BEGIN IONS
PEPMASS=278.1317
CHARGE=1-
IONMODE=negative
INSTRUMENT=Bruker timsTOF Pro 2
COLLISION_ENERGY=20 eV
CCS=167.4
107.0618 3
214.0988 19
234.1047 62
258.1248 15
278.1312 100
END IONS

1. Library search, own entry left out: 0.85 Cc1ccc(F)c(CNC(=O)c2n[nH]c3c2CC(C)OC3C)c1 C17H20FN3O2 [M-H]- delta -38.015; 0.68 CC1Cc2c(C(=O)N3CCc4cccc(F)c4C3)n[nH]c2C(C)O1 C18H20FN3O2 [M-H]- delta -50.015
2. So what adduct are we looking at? [M-H]-
3. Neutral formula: C14H18FN3O2
4. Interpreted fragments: 258.1248 C14H16N3O2-; 234.1047 C12H13FN3O-; 214.0988 C12H12N3O-; 107.0618 C6H7N2-
5. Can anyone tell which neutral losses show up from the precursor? FH (hydrogen fluoride) to 258.1248
6. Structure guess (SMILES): CC1Cc2c(C(=O)N3CCC=C(F)C3)n[nH]c2C(C)O1
